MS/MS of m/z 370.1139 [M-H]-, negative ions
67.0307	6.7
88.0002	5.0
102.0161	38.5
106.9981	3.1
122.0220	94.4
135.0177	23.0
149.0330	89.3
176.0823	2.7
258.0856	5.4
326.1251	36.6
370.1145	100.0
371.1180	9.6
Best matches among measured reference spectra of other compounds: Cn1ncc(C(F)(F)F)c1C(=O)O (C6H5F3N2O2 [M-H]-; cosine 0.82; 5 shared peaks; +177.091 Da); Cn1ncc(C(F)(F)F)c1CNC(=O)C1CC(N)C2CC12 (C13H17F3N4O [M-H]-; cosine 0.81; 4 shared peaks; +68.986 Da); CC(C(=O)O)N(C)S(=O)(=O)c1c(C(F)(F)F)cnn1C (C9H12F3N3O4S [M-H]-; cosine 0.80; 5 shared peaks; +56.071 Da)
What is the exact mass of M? 371.1205
Give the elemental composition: C15H16F3N5O3
Structure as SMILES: C(=O)(c1c(C(F)(F)F)cnn1C)N1CCC(n2cc(C(=O)O)cn2)CC1
Name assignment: 1-{1-[1-methyl-4-(trifluoromethyl)-1H-pyrazole-5-carbonyl]piperidin-4-yl}-1H-pyrazole-4-carboxylic acid
MS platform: Bruker timsTOF Pro 2
CE: stepped 20/40/60 eV
CCS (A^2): 190.4
